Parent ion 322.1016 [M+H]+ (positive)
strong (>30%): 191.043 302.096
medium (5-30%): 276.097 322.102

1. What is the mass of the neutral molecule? 321.0936
2. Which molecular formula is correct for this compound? C12H14F3N3O4
3. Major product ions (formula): 302.096 C12H14F2N3O4+, 276.097 C11H13F3N3O2+, 191.043 C7H6F3N2O+
4. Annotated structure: CCn1ncc(C(=O)N2CCOC(C(=O)O)C2)c1C(F)(F)F
5. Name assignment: 4-[1-ethyl-5-(trifluoromethyl)-1H-pyrazole-4-carbonyl]morpholine-2-carboxylic acid
6. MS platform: Bruker timsTOF Pro 2
7. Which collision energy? 20 eV
8. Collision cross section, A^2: 163.9
